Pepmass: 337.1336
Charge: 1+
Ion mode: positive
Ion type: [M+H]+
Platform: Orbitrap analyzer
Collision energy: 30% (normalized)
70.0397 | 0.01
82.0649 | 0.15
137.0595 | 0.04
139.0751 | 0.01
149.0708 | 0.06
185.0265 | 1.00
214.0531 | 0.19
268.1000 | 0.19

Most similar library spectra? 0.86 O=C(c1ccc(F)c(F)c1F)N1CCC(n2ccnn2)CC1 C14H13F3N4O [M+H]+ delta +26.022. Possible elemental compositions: C10H23F2N2O6P (+0.4 ppm), C10H23F3N4OS2 (-0.6 ppm), C15H20N4O3S (+2.1 ppm), C9H22F2N4O5S (-4.7 ppm), C14H22ClF5O (-4.8 ppm); 32 CHNOPSFCl formulas within 5 ppm. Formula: C15H20N4O3S. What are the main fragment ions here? 268.1000 C13H18NO3S+; 214.0531 C9H12NO3S+; 185.0265 C8H9O3S+; 82.0649 C5H8N+. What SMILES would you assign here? CCOc1ccc(S(=O)(=O)N2CCC(n3ccnn3)CC2)cc1.
